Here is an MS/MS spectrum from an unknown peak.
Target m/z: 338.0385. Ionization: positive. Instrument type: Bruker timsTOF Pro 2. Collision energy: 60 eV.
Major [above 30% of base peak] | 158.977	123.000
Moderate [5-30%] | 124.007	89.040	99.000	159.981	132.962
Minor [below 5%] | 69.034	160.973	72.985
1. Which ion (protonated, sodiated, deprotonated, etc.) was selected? [M+H]+
2. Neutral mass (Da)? 337.0306
3. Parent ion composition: C13H18Cl2NO3S+
4. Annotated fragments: 158.977 C7H5Cl2+, 123.000 C7H4Cl+, 89.040 C7H5+
5. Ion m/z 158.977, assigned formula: C7H5Cl2+
6. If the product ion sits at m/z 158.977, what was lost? C6H13NO3S
7. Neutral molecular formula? C13H17Cl2NO3S
8. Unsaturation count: 5
9. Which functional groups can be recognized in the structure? amide; benzene ring; aryl chloride
10. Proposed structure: CC(CS(C)(=O)=O)C(=O)N(C)Cc1cccc(Cl)c1Cl
